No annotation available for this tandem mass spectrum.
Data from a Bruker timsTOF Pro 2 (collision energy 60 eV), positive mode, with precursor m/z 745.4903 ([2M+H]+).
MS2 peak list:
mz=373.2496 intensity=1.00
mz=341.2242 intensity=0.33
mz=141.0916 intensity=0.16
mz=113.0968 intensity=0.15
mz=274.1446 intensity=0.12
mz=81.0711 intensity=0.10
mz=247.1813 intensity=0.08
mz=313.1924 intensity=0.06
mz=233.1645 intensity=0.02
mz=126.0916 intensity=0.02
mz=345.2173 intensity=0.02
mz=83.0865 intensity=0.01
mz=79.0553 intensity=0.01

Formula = C22H32N2O3
Smiles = COCCC1(C(=O)Nc2ccc(C(=O)N3CCC(C)CC3)cc2C)CCC1
Name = 1-(2-methoxyethyl)-N-[2-methyl-4-(4-methylpiperidine-1-carbonyl)phenyl]cyclobutane-1-carboxamide
